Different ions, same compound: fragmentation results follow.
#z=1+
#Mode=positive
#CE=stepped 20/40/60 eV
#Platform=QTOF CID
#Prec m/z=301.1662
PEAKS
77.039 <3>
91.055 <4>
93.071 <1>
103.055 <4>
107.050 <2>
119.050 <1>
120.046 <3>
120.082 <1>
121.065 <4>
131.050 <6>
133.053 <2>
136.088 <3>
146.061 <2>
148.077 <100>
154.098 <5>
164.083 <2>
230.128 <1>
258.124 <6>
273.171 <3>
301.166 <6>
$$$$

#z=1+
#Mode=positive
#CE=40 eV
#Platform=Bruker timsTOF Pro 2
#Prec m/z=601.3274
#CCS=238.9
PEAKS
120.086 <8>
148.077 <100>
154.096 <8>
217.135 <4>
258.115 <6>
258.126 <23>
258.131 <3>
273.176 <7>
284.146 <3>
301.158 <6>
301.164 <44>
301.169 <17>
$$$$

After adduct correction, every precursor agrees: 300.1589 from 301.1662 as [M+H]+; 300.1601 from 601.3274 as [2M+H]+.
Based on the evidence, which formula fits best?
C16H20N4O2
Give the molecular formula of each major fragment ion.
from the [M+H]+ precursor, 258.124 C14H16N3O2+, 154.098 C7H12N3O+, 148.077 C9H10NO+, 131.050 C9H7O+, 91.055 C7H7+
Name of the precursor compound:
N-ethyl-N-(1-methyl-1H-pyrazol-4-yl)-2,3,4,5-tetrahydro-1,4-benzoxazepine-5-carboxamide
Propose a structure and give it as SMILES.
CCN(C(=O)C1NCCOc2ccccc21)c1cnn(C)c1
